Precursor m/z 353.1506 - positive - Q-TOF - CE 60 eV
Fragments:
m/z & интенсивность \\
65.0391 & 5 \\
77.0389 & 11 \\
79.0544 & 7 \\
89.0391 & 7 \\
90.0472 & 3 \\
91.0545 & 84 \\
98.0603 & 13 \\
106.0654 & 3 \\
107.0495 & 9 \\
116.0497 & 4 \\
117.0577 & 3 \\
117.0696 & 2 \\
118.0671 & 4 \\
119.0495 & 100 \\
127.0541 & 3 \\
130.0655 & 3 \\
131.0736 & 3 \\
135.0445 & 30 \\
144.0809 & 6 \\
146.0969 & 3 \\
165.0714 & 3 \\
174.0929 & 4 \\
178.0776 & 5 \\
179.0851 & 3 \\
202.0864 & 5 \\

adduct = [M+H]+
candidate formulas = C13H17F5N6 (-0.5 ppm), C16H27F2O2PS (-1.2 ppm), C20H20N2O4 (+2.9 ppm), C10H19ClF2N10 (-5.0 ppm), C17H22ClFN4O (-9.4 ppm); 73 CHNOPSFCl formulas within 10 ppm
formula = C20H20N2O4
fragments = 135.0445 C8H7O2+, 119.0495 C8H7O+, 107.0495 C7H7O+, 98.0603 C5H8NO+, 91.0545 C7H7+, 89.0391 C7H5+, 79.0544 C6H7+, 77.0389 C6H5+
diagnostic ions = 91.0545 = benzyl/tropylium; 77.0389 = phenyl
smiles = O=C(O)c1cccc(CNC(=O)c2cccc(CN3CCCC3=O)c2)c1
